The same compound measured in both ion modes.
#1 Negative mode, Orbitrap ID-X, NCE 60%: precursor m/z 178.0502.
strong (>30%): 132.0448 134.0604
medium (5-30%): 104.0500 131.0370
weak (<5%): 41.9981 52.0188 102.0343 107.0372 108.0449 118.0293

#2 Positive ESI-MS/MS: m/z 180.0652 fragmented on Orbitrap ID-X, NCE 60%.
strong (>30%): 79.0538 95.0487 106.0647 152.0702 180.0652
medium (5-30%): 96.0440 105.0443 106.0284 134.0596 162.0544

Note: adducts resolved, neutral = 179.0575 from 178.0502 as [M-H]-, 179.0579 from 180.0652 as [M+H]+.
Anyone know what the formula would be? C9H9NO3. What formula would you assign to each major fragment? from the [M-H]- precursor, 134.0604 C8H8NO-; 132.0448 C8H6NO-; 131.0370 C8H5NO-; 104.0500 C7H6N-. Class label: Pyridines and derivatives. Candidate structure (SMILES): O=C(O)c1cc2c([nH]c1=O)CCC2.
